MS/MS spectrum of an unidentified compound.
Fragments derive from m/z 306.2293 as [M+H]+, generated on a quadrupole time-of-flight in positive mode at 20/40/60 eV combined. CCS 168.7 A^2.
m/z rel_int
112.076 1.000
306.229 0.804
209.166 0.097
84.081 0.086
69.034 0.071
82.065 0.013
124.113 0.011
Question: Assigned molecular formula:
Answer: C16H27N5O
Question: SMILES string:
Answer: Cc1nc(C)n(CC2CCCN(CCN3CCCC3=O)C2)n1
